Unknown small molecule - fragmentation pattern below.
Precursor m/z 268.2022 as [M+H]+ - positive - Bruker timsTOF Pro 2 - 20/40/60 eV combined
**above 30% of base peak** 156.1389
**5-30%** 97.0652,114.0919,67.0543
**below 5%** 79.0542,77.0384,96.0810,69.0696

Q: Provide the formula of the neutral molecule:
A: C14H25N3O2
Q: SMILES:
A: C(C)(C)NC(c1nc(C(C)C)no1)C1CCOCC1
